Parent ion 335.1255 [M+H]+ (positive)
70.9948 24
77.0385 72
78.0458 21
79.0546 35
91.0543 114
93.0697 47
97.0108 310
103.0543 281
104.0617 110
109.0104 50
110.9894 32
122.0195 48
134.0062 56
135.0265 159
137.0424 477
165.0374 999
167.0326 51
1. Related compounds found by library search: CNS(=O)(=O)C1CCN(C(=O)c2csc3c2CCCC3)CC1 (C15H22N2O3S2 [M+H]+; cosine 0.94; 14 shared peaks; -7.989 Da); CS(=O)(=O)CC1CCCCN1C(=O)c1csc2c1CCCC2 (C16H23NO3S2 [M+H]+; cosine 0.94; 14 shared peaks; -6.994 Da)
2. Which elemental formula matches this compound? C17H22N2OS2
3. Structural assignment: CN(C)C(CNC(=O)c1csc2c1CCCC2)c1cccs1
4. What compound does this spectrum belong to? N-[2-(dimethylamino)-2-(thiophen-2-yl)ethyl]-4,5,6,7-tetrahydro-1-benzothiophene-3-carboxamide
5. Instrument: Bruker timsTOF Pro 2
6. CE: 60 eV
7. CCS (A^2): 182.1
